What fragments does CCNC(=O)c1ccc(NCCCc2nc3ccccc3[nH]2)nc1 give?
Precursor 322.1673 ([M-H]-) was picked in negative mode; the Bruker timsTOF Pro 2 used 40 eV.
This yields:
mass | Relative | assignment
164.0832 | 999 | C8H10N3O-
93.0462 | 910 | C5H5N2-
157.0768 | 129 | C10H9N2-
131.0616 | 45 | C8H7N2-
251.1300 | 29 | C15H15N4-
174.1049 | 27 | C10H12N3-
130.0533 | 23 | C8H6N2-
